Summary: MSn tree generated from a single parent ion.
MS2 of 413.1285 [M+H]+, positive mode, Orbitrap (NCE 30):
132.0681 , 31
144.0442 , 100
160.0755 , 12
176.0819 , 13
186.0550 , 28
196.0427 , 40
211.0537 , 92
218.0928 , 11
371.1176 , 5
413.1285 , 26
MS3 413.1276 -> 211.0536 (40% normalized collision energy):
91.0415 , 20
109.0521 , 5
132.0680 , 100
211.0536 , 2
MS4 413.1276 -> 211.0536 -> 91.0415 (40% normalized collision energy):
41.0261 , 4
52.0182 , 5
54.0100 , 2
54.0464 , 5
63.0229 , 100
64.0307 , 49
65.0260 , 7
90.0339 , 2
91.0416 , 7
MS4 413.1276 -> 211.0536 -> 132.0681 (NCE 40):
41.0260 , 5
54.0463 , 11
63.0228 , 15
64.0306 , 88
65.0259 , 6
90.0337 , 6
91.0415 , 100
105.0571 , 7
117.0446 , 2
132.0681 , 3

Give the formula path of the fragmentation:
C20H21N4O4S+ -(C11H10N2O2)-> C9H11N2O2S+ -(C3H6NO2S)-> C6H5N+
C20H21N4O4S+ -(C11H10N2O2)-> C9H11N2O2S+ -(CH3O2S)-> C8H8N2+
formula: C20H20N4O4S
smiles: CC(=NNC(=O)c1c(-c2ccccc2)noc1C)c1ccc(NS(C)(=O)=O)cc1
